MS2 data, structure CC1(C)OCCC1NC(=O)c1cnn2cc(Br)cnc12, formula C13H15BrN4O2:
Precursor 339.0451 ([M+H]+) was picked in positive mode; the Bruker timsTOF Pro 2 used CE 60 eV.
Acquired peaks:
m_z = { 90.0224,116.9343,117.0331,117.9294,141.9304,143.9445,145.0276,168.9401,195.9510,223.9457 };
h = { 2,11,23,2,4,8,8,23,80,100 };
